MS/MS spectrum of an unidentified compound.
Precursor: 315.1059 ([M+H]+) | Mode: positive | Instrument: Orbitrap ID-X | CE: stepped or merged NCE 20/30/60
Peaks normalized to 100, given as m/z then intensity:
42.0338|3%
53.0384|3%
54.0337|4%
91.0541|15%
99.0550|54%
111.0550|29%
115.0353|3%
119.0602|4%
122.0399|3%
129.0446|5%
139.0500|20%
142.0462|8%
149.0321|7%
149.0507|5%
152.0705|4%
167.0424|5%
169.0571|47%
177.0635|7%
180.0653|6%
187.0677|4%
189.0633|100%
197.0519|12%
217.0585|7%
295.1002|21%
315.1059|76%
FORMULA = C13H13F3N4O2
SMILES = Cc1cc(NC(=O)Cn2nc(C(F)(F)F)cc2C2CC2)no1
